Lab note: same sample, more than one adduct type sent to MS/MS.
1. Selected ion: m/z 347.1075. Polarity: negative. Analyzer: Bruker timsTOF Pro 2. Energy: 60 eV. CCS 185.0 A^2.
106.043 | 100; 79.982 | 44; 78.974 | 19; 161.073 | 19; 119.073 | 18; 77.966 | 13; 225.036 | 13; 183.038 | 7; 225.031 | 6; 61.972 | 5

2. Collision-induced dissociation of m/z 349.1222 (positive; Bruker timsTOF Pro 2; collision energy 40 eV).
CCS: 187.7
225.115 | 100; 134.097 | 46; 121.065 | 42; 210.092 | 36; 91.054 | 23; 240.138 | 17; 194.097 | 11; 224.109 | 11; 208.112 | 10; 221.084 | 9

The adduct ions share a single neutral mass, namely 348.1148 from 347.1075 as [M-H]-, 348.1149 from 349.1222 as [M+H]+.
Formula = C17H20N2O4S
Fragments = from the [M-H]- precursor, 106.043 C7H6O-, 79.982 H2NO2S-, 78.974 HNO2S-, 77.966 NO2S-, 61.972 NOS-
Smiles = COc1ccccc1CC(=O)Nc1cc(S(N)(=O)=O)cc(C)c1C
